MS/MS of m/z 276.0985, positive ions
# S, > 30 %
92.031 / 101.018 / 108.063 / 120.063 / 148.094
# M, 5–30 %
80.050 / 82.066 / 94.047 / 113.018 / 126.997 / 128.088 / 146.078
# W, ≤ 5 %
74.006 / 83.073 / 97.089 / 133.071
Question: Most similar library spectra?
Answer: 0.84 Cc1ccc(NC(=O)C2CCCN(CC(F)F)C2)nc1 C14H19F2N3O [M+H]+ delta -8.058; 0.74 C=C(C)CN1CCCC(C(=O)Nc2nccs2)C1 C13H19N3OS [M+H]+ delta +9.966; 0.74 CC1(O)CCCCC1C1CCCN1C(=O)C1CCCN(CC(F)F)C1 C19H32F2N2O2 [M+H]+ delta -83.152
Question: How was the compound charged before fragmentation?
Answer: [M+H]+
Question: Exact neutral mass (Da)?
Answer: 275.0904
Question: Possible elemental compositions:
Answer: C7H19Cl2N5O2 (-1.3 ppm), C11H15F2N3OS (+3.0 ppm), C8H19FNO6P (-7.9 ppm), C13H14ClN5 (-9.3 ppm); 29 CHNOPSFCl formulas within 10 ppm
Question: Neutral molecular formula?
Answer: C11H15F2N3OS
Question: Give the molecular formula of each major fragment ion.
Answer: 148.094 C7H12F2N+; 120.063 C5H8F2N+; 92.031 C3H4F2N+
Question: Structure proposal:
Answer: O=C(Nc1nccs1)C1CCCN(CC(F)F)C1
Question: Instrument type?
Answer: Bruker timsTOF Pro 2
Question: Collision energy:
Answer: 60 eV
Question: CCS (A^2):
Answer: 153.2
